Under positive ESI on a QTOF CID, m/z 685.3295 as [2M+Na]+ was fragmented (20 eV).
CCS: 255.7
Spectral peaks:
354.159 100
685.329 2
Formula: C18H22FN3O2
